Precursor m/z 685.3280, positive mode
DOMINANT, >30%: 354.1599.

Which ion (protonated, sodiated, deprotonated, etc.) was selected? [2M+Na]+
Neutral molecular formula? C18H22FN3O2
What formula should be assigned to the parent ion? C36H44F2N6NaO4+
Instrument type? Bruker timsTOF Pro 2
Which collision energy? 40 eV
Collision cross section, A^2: 246.4
